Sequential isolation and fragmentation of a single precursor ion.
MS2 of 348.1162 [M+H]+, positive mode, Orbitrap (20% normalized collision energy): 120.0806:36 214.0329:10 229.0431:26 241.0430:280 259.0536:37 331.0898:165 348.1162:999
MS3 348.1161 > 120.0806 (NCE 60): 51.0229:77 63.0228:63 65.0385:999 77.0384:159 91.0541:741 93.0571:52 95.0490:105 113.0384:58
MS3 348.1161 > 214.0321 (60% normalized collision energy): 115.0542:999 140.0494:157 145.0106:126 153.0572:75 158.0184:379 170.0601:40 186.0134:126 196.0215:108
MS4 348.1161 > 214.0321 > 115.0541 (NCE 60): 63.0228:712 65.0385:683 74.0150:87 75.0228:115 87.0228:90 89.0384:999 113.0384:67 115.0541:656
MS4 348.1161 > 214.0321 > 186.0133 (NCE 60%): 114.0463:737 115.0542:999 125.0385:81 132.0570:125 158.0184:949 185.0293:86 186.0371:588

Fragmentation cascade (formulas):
C20H18N3OS+ -(C12H8N2OS)-> C8H10N+
Q: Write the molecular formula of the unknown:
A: C20H17N3OS
Q: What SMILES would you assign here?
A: Cc1cccc(NCc2nc3scc(-c4ccccc4)c3c(=O)[nH]2)c1
